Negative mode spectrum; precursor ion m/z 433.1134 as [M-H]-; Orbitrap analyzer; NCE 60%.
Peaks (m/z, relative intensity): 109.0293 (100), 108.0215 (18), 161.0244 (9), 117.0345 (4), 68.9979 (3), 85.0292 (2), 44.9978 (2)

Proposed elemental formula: C21H22O10
Structure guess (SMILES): O=C1C=CC(O)(C=CC(=O)OCC2OC(Oc3ccc(O)cc3)C(O)C(O)C2O)C=C1
Identified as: Robustaside D
